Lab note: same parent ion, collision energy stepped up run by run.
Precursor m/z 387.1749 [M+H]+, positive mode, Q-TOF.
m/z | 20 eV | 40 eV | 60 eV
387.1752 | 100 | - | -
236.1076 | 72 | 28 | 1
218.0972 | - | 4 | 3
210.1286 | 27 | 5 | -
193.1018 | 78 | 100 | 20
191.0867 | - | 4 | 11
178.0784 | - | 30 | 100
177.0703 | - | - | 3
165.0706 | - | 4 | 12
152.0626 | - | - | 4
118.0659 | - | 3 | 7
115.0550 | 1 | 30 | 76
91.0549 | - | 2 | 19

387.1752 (C21H27N2O3S+) is most intense at low collision energy but is overtaken by 178.0784 (C14H10+) at high collision energy.
Fragments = 236.1076 C16H14NO+; 210.1286 C15H16N+; 193.1018 C15H13+; 191.0867 C15H11+; 178.0784 C14H10+; 165.0706 C13H9+; 115.0550 C9H7+; 91.0549 C7H7+
Formula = C21H26N2O3S
Smiles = CC(C)S(=O)(=O)CCNC(=O)N1Cc2ccccc2C(c2ccccc2)C1
